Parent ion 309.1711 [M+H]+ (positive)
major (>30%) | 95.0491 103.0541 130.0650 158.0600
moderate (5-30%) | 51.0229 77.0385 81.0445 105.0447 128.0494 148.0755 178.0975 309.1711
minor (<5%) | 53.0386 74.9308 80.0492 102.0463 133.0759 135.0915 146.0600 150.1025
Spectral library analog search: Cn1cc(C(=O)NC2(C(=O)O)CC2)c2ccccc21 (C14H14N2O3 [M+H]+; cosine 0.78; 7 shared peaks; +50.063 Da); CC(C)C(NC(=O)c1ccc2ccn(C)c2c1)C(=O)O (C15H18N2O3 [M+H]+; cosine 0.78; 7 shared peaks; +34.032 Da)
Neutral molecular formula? C18H20N4O
What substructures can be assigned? amide, benzene ring, indole, piperidine, pyrazole
Identify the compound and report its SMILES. Cn1ccc2c(C(=O)N3CCCC(c4cn[nH]c4)C3)cccc21
Which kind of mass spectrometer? Orbitrap ID-X, MSn scans merged into one pseudo-MS2
Collision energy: NCE 20/30/40/60 merged
